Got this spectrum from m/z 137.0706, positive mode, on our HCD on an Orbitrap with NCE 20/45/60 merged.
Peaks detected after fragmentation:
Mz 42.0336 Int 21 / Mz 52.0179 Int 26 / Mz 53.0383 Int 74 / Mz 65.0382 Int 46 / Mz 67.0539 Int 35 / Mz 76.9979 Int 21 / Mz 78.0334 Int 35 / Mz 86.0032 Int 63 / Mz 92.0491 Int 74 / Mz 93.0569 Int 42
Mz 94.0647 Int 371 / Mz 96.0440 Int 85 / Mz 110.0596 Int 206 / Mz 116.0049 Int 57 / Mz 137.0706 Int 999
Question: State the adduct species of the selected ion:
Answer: [M+H]+
Question: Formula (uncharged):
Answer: C7H8N2O
Question: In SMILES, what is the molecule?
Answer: c1cc(C)ncc1C(N)=O
Question: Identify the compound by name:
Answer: 6-Methylnicotinamide
